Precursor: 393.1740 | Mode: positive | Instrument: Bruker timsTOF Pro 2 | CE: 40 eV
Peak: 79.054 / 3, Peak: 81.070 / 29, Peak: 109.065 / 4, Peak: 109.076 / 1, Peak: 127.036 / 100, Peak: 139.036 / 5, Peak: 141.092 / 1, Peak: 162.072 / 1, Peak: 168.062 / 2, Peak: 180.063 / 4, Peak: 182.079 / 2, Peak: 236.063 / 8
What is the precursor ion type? [M+H]+. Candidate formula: C19H22F2N4O3. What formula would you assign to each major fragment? 236.063 C11H8F2N3O+; 127.036 C7H5F2+; 109.065 C7H9O+; 81.070 C6H9+; 79.054 C6H7+. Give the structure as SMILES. COC(=O)C1CCC(NC(=O)c2nnn(Cc3ccc(F)cc3F)c2C)CC1. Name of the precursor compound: methyl (1r,4r)-4-{1-[(2,4-difluorophenyl)methyl]-5-methyl-1H-1,2,3-triazole-4-amido}cyclohexane-1-carboxylate.
